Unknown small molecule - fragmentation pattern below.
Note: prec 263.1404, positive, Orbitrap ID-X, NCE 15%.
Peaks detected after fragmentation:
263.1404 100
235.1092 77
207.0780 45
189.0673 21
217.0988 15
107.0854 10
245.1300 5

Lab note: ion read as [M+H]+, so M = 263.1404 - 1.0073 = 262.1331 Da.
With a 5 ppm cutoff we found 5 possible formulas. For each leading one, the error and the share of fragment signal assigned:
C11H19FN2O4 +0.9 ppm, 66%
C12H23O4P -1.0 ppm, 100%
C13H23ClO3 -1.7 ppm, 94%
C7H18N8OS +2.7 ppm, 8%
C12H15FN6 -4.2 ppm, 6%
Most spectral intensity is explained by C12H23O4P; it sits at -1.0 ppm with RDBE 2.
Fragment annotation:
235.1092 C10H20O4P+, loss of ethylene (C2H4)
217.0988 C10H18O3P+, loss of ethanol (C2H6O)
207.0780 C8H16O4P+, loss of C4H8
189.0673 C8H14O3P+, loss of C4H10O
107.0854 C8H11+, loss of C4H13O4P
The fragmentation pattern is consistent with CCOP(=O)(CC(=O)C1CCCCC1)OCC, formula C12H23O4P.
